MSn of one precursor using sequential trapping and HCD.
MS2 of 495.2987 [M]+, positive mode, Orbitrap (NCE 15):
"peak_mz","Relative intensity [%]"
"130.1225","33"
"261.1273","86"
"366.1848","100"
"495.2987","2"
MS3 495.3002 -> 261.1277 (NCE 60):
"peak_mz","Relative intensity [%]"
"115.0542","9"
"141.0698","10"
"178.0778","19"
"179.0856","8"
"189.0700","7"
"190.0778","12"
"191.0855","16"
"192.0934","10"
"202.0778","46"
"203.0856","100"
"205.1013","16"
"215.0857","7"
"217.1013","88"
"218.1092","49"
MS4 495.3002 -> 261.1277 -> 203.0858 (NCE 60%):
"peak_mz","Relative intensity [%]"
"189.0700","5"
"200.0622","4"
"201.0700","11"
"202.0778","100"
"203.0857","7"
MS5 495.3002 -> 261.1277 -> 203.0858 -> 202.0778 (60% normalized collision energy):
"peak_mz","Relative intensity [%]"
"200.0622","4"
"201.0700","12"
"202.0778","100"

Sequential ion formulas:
C33H39N2O2+ -(C14H22N2O)-> C19H17O+ -(C3H6O)-> C16H11+ -(H)-> C16H10+
Which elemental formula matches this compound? C33H39N2O2+
Any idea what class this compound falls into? Benzene and substituted derivatives / Anilides
Connectivity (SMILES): Cc1ccc(-c2ccc3c(c2)C=C(C(=O)Nc2ccc(C[N+](C)(C)C4CCOCC4)cc2)CCC3)cc1
